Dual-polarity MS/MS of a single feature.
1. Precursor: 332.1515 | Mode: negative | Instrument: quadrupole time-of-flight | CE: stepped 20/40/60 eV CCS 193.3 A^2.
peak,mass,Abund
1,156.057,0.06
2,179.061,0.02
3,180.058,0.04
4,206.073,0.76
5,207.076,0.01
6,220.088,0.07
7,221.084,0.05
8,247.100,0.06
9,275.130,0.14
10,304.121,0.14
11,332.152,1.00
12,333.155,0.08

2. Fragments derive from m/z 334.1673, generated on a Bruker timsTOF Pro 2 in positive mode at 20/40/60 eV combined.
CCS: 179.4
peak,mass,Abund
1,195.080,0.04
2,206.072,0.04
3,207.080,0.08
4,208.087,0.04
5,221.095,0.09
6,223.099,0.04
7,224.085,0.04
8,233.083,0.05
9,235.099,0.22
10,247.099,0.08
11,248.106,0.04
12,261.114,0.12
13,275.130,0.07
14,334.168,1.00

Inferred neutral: 333.1588 from 332.1515 as [M-H]-; 333.1600 from 334.1673 as [M+H]+
1. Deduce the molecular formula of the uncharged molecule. C19H19N5O
2. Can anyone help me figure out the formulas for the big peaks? from the [M+H]+ precursor, 275.130 C17H15N4+; 261.114 C16H13N4+; 247.099 C15H11N4+; 235.099 C14H11N4+; 233.083 C14H9N4+
3. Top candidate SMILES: CNC(=O)C1CCCN1c1cc(C)c(C#N)c2nc3ccccc3n12
